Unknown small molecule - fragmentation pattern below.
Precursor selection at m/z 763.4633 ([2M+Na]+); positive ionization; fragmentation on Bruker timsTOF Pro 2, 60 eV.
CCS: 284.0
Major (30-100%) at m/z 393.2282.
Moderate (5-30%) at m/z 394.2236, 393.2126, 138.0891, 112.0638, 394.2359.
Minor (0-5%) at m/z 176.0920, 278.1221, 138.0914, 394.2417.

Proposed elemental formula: C21H30N4O2. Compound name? 3-[3-tert-butyl-1-(2-methylphenyl)-1H-pyrazol-5-yl]-1-[(3-hydroxycyclopentyl)methyl]urea. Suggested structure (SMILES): Cc1ccccc1-n1nc(C(C)(C)C)cc1NC(=O)NCC1CCC(O)C1.
